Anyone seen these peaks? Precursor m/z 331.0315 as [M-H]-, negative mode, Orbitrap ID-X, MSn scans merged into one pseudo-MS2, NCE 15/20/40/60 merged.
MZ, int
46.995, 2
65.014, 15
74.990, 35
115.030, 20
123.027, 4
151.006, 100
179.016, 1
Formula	C16H13ClN2O2S
Groups	amide, alcohol, aniline nitrogen, benzene ring, aryl chloride
Smiles	O=C(c1ccccc1)N1CC(O)N(c2ccc(Cl)cc2)C1=S
